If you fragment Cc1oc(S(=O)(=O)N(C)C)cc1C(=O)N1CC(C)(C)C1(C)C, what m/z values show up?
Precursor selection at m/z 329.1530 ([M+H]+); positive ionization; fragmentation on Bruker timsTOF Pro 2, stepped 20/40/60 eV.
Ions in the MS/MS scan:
   ProductMz    Rel. Int.
     216.033          100
     124.077           21
      82.065           20
      96.082           15
     245.059           13
     329.153           10
     218.030            6
     109.029            4
